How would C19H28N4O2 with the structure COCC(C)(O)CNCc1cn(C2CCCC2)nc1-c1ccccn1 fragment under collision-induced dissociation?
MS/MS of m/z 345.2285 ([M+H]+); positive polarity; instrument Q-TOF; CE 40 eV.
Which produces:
idx          MZ           I(rel)
--------------------------------------
1            130.0662     105
2            158.0719     770
3            226.1343     999
